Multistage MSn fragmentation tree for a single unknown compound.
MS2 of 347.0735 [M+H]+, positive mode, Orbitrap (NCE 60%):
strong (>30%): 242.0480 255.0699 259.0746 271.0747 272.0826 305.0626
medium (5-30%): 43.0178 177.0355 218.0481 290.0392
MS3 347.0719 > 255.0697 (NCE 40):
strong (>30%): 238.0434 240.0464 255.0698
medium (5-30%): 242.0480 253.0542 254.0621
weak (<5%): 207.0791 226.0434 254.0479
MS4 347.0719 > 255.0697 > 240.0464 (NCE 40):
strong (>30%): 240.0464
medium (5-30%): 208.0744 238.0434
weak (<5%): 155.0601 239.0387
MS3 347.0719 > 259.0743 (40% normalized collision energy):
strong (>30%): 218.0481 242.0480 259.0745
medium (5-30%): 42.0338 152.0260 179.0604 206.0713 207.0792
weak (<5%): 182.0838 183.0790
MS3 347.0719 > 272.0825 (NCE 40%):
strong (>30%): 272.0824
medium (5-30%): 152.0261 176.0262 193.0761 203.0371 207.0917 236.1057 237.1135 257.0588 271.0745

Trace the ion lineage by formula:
C16H16ClN4OS+ -(C3H5ClO)-> C13H11N4S+ -(CH3)-> C12H8N4S+
C16H16ClN4OS+ -(C3H4OS)-> C13H12ClN4+
1. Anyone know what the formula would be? C16H15ClN4OS
2. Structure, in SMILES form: CC(=O)CSc1nnc(C)c2c(C)n(-c3ccccc3Cl)nc12
